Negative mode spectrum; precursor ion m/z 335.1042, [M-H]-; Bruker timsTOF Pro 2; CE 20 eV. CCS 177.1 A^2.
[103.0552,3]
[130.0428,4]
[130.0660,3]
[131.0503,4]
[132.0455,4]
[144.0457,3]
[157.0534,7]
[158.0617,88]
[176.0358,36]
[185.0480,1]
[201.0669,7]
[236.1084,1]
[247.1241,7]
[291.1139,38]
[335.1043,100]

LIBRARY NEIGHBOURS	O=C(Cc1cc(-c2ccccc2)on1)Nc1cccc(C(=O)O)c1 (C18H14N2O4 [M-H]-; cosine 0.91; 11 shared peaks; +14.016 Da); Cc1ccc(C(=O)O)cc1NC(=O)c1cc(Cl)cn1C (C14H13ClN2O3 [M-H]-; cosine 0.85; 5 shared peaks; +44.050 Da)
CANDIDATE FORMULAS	C19H16N2O4 (+1.4 ppm), C11H20N4O6S (+3.3 ppm), C16H23ClF2OS (-3.4 ppm); 80 CHNOPSFCl formulas within 10 ppm
FORMULA	C19H16N2O4
FRAGMENTS	291.1139 C18H15N2O2-; 247.1241 C17H15N2-; 176.0358 C9H6NO3-; 158.0617 C10H8NO-; 157.0534 C10H7NO-
SMILES	Cc1c(NC(=O)Cc2cc(-c3ccccc3)on2)cccc1C(=O)O
